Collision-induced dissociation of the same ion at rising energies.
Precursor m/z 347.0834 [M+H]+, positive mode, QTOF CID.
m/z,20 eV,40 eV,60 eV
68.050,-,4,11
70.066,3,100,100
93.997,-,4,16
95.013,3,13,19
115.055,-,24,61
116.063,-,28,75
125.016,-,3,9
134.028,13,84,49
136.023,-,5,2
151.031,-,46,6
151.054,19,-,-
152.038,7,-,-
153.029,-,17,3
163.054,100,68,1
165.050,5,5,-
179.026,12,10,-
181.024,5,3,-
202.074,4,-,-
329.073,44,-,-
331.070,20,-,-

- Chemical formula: C14H19ClN2O4S
- Output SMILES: O=C(O)C(CNS(=O)(=O)N1CCCC1)Cc1ccc(Cl)cc1
